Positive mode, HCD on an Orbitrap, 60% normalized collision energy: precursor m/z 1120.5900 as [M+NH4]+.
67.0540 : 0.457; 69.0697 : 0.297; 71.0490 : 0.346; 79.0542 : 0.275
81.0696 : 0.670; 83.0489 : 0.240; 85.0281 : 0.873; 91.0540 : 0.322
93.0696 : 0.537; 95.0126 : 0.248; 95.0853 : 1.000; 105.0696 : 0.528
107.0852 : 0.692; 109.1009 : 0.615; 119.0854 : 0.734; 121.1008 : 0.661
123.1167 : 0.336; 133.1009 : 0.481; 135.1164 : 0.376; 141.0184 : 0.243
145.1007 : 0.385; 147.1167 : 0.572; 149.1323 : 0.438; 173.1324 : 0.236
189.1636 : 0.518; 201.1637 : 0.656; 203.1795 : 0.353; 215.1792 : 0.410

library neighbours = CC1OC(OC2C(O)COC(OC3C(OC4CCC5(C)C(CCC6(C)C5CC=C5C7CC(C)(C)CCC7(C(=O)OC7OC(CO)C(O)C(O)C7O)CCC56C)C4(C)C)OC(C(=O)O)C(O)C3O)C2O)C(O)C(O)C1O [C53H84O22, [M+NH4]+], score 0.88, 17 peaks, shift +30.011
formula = C54H86O23
fragments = 85.0281 C4H5O2+; 81.0696 C6H9+; 71.0490 C4H7O+; 69.0697 C5H9+; 67.0540 C5H7+
diagnostic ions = 69.0697 = prenyl cation
np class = Terpenoids / Triterpenoids
groups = carboxylic acid, ester, alcohol, glycoside
smiles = CC1OC(OC2C(C(=O)O)OC(OC3CCC4(C)C(CCC5(C)C4CC=C4C6CC(C)(C)CCC6(C(=O)OC6OC(CO)C(O)C(O)C6O)CCC45C)C3(C)C)C(OC3OC(CO)C(O)C(O)C3O)C2O)C(O)C(O)C1O
reported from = Schefflera arboricola
